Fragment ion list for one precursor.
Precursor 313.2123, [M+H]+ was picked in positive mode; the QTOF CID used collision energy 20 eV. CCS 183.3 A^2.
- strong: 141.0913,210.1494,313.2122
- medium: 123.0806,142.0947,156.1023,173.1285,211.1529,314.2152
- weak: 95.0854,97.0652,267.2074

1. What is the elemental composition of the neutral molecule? C16H28N2O4
2. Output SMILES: C(CC(=O)NC1CC(N(CC)CC(=O)O)C1)C1CCCCO1
3. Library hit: 2-[ethyl({3-[3-(oxan-2-yl)propanamido]cyclobutyl})amino]acetic acid
